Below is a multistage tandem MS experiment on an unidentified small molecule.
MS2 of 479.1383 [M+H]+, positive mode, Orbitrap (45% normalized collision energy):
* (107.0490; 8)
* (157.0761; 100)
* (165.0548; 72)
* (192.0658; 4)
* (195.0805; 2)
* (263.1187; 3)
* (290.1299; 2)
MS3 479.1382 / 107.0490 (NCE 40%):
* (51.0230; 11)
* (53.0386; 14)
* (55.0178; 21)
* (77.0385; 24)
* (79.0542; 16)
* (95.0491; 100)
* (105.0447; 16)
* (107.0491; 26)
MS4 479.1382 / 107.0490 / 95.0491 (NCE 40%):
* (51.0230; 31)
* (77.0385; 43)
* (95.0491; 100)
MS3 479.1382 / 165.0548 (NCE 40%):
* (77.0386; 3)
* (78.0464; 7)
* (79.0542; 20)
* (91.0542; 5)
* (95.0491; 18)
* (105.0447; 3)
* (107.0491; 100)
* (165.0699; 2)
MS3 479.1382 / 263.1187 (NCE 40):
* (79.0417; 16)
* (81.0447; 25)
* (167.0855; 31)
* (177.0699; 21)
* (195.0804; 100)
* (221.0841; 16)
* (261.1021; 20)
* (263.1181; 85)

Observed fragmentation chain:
C24H23N4O5S+, minus C17H16N4O4S gives C7H7O+, minus C gives C6H7O+
C24H23N4O5S+, minus C15H14N4O2S gives C9H9O3+
C24H23N4O5S+, minus C7H8N2O4S gives C17H15N2O+
Formula	C24H22N4O5S
Class	Organoheterocyclic compounds > Azoles > Pyrazoles
Smiles	O=C(O)COc1cccc(CN(Cc2ccc(-n3cccn3)cc2)S(=O)(=O)c2cccnc2)c1
Name	Taprenepag
